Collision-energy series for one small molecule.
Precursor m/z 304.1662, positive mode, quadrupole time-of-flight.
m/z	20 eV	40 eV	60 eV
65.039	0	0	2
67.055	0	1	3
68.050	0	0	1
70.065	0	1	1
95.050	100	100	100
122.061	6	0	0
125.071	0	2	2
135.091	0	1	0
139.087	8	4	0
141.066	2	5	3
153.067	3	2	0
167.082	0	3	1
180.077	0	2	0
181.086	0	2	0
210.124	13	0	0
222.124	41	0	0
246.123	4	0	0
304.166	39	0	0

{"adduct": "[M+H]+", "formula": "C16H21N3O3", "smiles": "c1(C)ccc(CN(Cc2cc(=O)n(C)c(=O)n2C)C2CC2)o1"}
